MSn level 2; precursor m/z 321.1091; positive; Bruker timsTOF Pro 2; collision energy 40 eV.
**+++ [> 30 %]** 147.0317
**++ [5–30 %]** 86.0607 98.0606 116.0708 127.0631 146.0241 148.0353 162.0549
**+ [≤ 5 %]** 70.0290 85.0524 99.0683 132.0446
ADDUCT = [M+H]+
NEUTRAL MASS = 320.1008
PRECURSOR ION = C15H17N2O6+
FRAGMENTS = 162.0549 C9H8NO2+, 147.0317 C8H5NO2+, 146.0241 C8H4NO2+, 132.0446 C8H6NO+, 127.0631 C6H9NO2+, 116.0708 C5H10NO2+, 98.0606 C5H8NO+, 86.0607 C4H8NO+
FORMULA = C15H16N2O6
RDBE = 9
GROUPS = carboxylic acid; amide; methoxy; nitrile; benzene ring; morpholine
SMILES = C1COCC(C(=O)O)N1C(=O)COc1ccc(C#N)cc1OC
